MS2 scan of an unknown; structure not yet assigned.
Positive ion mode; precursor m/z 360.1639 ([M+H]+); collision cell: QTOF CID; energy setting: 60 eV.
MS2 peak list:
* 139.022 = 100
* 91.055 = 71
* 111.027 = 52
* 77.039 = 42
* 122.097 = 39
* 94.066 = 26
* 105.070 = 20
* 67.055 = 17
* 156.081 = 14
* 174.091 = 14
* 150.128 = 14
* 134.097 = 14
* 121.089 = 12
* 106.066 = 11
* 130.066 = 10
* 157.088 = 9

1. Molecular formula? C20H25NO3S
2. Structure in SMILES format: CCc1cccc(CC)c1NC(=O)CCS(=O)(=O)c1ccc(C)cc1
